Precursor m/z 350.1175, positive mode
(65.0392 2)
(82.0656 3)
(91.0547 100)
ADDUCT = [M+H]+
FORMULA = C16H19N3O4S
RDBE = 9
SMILES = O=S(=O)(c1ccccc1C)N1CCCC(n2cc(C(=O)O)cn2)C1
INSTRUMENT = Bruker timsTOF Pro 2
COLLISION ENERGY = 60 eV
CCS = 178.3
